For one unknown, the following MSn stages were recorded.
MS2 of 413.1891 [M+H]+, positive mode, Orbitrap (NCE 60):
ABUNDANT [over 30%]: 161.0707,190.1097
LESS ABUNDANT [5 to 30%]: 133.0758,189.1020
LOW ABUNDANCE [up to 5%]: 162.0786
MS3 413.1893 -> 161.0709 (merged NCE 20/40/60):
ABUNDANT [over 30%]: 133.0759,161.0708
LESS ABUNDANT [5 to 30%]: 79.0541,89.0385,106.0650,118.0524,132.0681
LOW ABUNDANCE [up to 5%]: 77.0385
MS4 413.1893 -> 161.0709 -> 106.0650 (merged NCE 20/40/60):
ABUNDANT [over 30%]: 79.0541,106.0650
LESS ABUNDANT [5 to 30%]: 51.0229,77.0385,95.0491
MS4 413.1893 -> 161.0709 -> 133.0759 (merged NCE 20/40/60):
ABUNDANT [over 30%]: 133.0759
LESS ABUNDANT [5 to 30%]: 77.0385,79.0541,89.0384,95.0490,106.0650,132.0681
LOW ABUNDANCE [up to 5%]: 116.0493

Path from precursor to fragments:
C23H29N2O3S+ -(C14H20O2S)-> C9H9N2O+ -(C2HNO)-> C7H8N+
C23H29N2O3S+ -(C14H20O2S)-> C9H9N2O+ -(CO)-> C8H9N2+
Formula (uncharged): C23H28N2O3S. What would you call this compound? 4-CYCLOHEXYL-N-(1-ETHYL-2-OXO-1,2,3,4-TETRAHYDROQUINOLIN-6-YL)BENZENE-1-SULFONAMIDE. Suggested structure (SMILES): CCN1C(=O)CCc2cc(NS(=O)(=O)c3ccc(C4CCCCC4)cc3)ccc21.
